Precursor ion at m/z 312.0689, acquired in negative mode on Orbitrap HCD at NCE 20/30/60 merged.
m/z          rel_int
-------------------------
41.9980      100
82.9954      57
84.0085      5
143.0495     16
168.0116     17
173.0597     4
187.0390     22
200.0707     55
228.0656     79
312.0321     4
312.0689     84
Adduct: [M-H]-
Candidate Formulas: C9H19N3O5S2 (-1.4 ppm), C9H14ClF2N5O3 (+2.7 ppm), C17H15NO3S (-3.5 ppm), C13H17ClN3O2P (+4.7 ppm); 29 CHNOPSFCl formulas within 5 ppm
Formula: C17H15NO3S
Smiles: c1cc(C(O)CNC(=O)c2cccs2)ccc1-c1ccco1
